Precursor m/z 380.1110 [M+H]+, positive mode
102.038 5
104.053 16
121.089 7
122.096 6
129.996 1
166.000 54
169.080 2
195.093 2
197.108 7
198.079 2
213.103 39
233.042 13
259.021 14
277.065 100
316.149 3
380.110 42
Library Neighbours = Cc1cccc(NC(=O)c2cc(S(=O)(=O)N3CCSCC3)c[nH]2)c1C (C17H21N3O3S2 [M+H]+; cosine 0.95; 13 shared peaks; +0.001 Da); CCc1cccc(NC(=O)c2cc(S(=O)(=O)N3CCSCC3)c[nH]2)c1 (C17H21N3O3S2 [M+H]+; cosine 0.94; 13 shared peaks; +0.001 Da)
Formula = C17H21N3O3S2
Precursor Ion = C17H22N3O3S2+
Smiles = Cc1cc(C)cc(NC(=O)c2cc(S(=O)(=O)N3CCSCC3)c[nH]2)c1
Instrument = Bruker timsTOF Pro 2
Collision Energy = 20 eV
Ccs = 201.9
